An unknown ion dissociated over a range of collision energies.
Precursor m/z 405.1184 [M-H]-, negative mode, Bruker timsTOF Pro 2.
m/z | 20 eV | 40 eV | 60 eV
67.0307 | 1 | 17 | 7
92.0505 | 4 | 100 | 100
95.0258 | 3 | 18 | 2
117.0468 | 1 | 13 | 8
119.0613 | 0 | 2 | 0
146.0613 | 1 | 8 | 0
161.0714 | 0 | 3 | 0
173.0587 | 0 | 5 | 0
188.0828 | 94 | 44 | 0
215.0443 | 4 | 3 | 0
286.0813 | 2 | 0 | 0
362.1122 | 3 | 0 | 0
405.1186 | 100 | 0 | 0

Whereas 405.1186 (C19H16F3N4O3-) is the most intense fragment under gentle conditions, 92.0505 (C6H6N-) prevails under harsh ones.
Formula	C19H17F3N4O3
Smiles	CC1NC(C(=O)Nc2cccc(OCC(F)(F)F)c2)=NN(c2ccccc2)C1=O
